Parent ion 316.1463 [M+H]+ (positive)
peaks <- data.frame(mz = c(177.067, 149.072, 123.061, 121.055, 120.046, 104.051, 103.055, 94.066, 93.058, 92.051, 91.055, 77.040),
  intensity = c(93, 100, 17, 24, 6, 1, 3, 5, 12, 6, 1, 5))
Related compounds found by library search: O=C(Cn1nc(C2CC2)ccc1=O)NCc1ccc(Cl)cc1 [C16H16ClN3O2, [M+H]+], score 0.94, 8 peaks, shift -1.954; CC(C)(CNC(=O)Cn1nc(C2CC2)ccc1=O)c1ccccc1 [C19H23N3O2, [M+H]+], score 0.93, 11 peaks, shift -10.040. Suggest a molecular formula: C17H18FN3O2. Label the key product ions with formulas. 177.067 C9H9N2O2+; 123.061 C8H8F+. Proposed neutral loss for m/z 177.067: C8H10FN. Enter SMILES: Cc1ccc(CNC(=O)Cn2nc(C3CC3)ccc2=O)cc1F. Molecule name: 2-(3-cyclopropyl-6-oxo-1,6-dihydropyridazin-1-yl)-N-[(3-fluoro-4-methylphenyl)methyl]acetamide. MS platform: Bruker timsTOF Pro 2. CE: stepped 20/40/60 eV. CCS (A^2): 178.7.
